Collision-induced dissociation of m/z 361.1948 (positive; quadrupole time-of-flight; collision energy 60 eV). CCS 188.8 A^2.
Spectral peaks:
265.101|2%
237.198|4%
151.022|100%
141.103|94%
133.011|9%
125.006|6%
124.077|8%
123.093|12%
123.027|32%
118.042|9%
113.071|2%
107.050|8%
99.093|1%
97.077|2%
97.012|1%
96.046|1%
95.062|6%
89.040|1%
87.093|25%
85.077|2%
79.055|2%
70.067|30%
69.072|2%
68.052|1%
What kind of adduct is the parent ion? [M+H]+
Candidate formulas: C20H28N2O2S (+1.0 ppm), C25H25FO (-3.9 ppm), C12H25ClN10O (-7.2 ppm); 60 CHNOPSFCl formulas within 10 ppm
Give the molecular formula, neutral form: C20H28N2O2S
Formula, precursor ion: C20H29N2O2S+
Fragment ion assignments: 151.022 C8H7OS+; 141.103 C7H13N2O+; 133.011 C8H5S+; 123.093 C7H11N2+; 123.027 C7H7S+; 118.042 C8H6O+; 87.093 C4H11N2+; 70.067 C4H8N+
Neutral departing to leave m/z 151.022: C12H22N2O
What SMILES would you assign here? O=C(NC1CCN(C2CCCCCC2)C1)C1CSc2ccccc2O1
What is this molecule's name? N-(1-cycloheptylpyrrolidin-3-yl)-2,3-dihydro-1,4-benzoxathiine-2-carboxamide
